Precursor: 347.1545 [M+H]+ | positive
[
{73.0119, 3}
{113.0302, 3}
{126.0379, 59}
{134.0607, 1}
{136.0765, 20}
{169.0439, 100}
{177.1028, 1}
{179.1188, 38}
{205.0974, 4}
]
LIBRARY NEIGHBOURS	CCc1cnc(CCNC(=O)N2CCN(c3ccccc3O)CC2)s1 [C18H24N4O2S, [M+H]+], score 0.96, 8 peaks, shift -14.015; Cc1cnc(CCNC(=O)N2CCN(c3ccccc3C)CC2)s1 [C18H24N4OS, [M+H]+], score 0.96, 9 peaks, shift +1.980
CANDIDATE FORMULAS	C17H22N4O2S (+2.5 ppm), C16H24ClFN2O3 (+3.7 ppm), C15H24FN2O4P (+4.2 ppm), C9H18F4N8O2 (-4.8 ppm), C14H26N4O2S2 (-7.2 ppm); 69 CHNOPSFCl formulas within 10 ppm
FORMULA	C17H22N4O2S
RDBE	9
SMILES	Cc1cnc(CCNC(=O)N2CCN(c3ccccc3O)CC2)s1
INSTRUMENT	Bruker timsTOF Pro 2
COLLISION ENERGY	40 eV
CCS	189.5
